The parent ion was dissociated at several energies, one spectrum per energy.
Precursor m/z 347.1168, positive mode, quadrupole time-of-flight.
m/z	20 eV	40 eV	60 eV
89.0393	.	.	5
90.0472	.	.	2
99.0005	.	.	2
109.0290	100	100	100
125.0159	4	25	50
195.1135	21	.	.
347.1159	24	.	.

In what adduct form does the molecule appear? [M+H]+. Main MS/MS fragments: 195.1135 C10H15N2O2+; 125.0159 C7H6Cl+; 109.0290 C6H5O2+. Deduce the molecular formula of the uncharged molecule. C18H19ClN2O3. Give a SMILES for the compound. c1coc(C)c1C(=O)N1CCN(C(=O)Cc2ccccc2Cl)CC1.
